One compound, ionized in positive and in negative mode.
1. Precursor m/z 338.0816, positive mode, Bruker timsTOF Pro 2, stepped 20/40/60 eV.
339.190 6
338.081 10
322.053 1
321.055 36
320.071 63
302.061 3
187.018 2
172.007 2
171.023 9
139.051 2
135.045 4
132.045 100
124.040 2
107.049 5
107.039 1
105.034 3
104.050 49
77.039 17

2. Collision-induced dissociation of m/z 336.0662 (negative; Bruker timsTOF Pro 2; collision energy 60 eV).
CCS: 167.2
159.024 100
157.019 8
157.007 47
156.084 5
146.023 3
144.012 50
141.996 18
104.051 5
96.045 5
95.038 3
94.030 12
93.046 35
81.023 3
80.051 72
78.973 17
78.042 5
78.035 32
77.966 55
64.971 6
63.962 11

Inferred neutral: 337.0743 from 338.0816 as [M+H]+; 337.0735 from 336.0662 as [M-H]-
1. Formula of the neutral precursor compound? C14H15N3O5S
2. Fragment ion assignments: from the [M+H]+ precursor, 321.055 C14H13N2O5S+, 320.071 C14H14N3O4S+, 132.045 C8H6NO+, 104.050 C7H6N+, 77.039 C6H5+
3. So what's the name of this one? 4-[(5-carbamoyl-1-methyl-1H-pyrrole-3-sulfonamido)methyl]benzoic acid
4. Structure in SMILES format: Cn1cc(S(=O)(=O)NCc2ccc(C(=O)O)cc2)cc1C(N)=O
